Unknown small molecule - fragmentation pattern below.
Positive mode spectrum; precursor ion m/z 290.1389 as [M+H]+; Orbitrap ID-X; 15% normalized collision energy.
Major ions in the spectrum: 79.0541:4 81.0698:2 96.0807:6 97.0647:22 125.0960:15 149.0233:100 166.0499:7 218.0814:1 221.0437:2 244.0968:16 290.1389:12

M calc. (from [M+H]+): 290.1389 - 1.0073 = 289.1316 Da
At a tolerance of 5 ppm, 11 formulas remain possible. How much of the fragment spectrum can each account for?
C16H19NO4 +0.7 ppm, 99%
C14H21F2NOS +1.5 ppm, 99%
C9H19N7O2S -1.6 ppm, 29%
C11H20ClN5O2 +3.7 ppm, 38%
C10H20N5O3P +4.3 ppm, 42%
Result: C16H19NO4 (+0.7 ppm, RDBE 8). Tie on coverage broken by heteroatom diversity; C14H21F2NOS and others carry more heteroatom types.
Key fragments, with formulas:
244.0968 C14H14NO3+, loss of ethanol (C2H6O)
166.0499 C8H8NO3+, loss of C8H12O
149.0233 C8H5O3+, loss of C8H15NO
125.0960 C8H13O+, loss of C8H7NO3
97.0647 C6H9O+, loss of C10H11NO3
96.0807 C6H10N+, loss of C10H10O4
79.0541 C6H7+, loss of C10H13NO4
What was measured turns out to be CCOC1CC2(C1)CC2NC(=O)c1cccc(C(=O)O)c1, i.e. C16H19NO4.
